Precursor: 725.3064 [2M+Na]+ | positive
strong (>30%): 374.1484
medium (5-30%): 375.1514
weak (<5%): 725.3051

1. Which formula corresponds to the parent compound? C20H21N3O3
2. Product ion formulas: 374.1484 C20H21N3NaO3+
3. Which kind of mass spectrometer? Bruker timsTOF Pro 2
4. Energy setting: 20/40/60 eV combined
5. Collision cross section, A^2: 251.9
